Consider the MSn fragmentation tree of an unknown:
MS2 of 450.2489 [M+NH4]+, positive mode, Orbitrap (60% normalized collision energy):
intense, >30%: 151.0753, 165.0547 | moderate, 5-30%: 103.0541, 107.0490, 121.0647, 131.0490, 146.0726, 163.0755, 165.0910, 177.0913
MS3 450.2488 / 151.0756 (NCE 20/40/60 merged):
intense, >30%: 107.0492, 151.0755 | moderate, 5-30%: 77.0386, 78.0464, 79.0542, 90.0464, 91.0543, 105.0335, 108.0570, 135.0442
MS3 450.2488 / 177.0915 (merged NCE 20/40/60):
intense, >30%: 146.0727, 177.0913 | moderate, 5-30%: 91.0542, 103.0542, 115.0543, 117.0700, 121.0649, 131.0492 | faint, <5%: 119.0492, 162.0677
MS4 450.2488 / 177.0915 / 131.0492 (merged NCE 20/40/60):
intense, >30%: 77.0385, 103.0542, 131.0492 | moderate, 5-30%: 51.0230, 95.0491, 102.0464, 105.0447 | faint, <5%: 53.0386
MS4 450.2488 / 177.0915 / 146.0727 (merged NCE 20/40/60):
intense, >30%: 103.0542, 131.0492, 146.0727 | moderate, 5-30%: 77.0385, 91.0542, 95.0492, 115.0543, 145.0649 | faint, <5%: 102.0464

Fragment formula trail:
C24H36NO7+, minus C15H25NO5 gives C9H11O2+
C24H36NO7+, minus C13H23NO5 gives C11H13O2+, minus C2H6O gives C9H7O+
C24H36NO7+, minus C13H23NO5 gives C11H13O2+, minus CH3O gives C10H10O+
FORMULA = C24H32O7
CLASS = Dibenzylbutane lignans
SMILES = COCC(Cc1ccc(OC)c(OC)c1)C(COC)Cc1cc(OC)c2c(c1)OCO2
NAME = Niranthin
